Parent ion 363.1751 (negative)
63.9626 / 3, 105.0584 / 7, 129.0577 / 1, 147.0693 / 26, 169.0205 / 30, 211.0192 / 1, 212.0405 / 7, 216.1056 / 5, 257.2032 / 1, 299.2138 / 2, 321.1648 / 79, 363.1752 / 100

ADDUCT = [M-H]-
CANDIDATE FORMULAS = C19H28N2O3S (+0.9 ppm), C12H22F6N6 (+3.7 ppm), C12H25FN8O2S (+5.1 ppm), C10H25N10O3P (-6.9 ppm); 58 CHNOPSFCl formulas within 10 ppm
FORMULA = C19H28N2O3S
GROUPS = amide; sulfonamide; benzene ring
SMILES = CC(=O)Nc1cc(S(=O)(=O)NC2C3(C)CCC(C3)C2(C)C)ccc1C
INSTRUMENT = Bruker timsTOF Pro 2
COLLISION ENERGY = 40 eV
CCS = 188.9
